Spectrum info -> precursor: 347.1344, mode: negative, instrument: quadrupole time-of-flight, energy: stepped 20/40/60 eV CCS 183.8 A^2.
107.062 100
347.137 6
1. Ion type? [M-H]-
2. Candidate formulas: C17H21FN4OS (-1.0 ppm), C10H21N8O4P (-1.9 ppm), C16H20N4O5 (-4.9 ppm); 71 CHNOPSFCl formulas within 10 ppm
3. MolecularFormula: C17H21FN4OS
4. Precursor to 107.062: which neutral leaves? C11H13FN2OS
5. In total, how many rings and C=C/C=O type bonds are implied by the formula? 9
6. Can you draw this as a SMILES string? Cc1ccncc1NC(=O)NCC1CC(F)CN1Cc1cccs1
7. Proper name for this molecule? 3-{[(2S,4S)-4-fluoro-1-[(thiophen-2-yl)methyl]pyrrolidin-2-yl]methyl}-1-(4-methylpyridin-3-yl)urea
